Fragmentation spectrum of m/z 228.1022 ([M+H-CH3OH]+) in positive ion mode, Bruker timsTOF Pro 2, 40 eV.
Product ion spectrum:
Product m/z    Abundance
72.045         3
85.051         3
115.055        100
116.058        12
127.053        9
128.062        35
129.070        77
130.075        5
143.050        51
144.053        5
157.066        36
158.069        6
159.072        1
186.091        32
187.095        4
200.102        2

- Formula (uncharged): C15H17NO3
- Please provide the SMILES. c1ccc2c(c1)CCC21CC(=O)N(CCOC)C1=O
